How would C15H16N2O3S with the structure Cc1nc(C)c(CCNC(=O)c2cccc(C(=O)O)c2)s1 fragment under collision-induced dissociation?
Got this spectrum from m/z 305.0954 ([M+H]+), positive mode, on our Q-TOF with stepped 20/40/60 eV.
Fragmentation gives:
65.0392[8], 70.9954[3], 97.0111[4], 99.0266[17], 121.0287[13], 126.0377[12], 127.0452[17], 133.0289[2], 138.0379[3], 139.0447[3], 140.0534[71], 142.0492[4], 149.0239[48], 287.0858[11], 305.0964[100]
